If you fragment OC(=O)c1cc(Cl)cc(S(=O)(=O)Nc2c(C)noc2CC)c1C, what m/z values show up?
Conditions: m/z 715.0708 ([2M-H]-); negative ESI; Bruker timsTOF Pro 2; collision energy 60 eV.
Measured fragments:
84.0454; 20 <C4H6NO->
125.0160; 3 <C7H6Cl->
125.0719; 30 <C6H9N2O->
133.0299; 5 <C8H5O2->
153.0012; 3 <C7H5O2S->
169.0061; 23 <C8H6ClO2->
188.9786; 17 <C7H6ClO2S->
189.0342; 100 <C6H9N2O3S->
232.9681; 27 <C8H6ClO4S->
357.0318; 3 <C14H14ClN2O5S->
CCS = 247.3
